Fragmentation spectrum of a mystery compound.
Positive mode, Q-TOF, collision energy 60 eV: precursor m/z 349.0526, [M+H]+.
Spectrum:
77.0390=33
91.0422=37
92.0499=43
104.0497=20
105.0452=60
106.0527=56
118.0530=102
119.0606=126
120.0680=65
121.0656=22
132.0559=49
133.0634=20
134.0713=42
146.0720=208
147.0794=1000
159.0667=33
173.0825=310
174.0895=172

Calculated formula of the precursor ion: C15H14ClN4O2S+
Main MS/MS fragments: 173.0825 C9H9N4+, 146.0720 C8H8N3+, 92.0499 C6H6N+
Deduce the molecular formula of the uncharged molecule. C15H13ClN4O2S
Which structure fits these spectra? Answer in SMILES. Cn1cnc(-c2cccc(NS(=O)(=O)c3ccccc3Cl)c2)n1
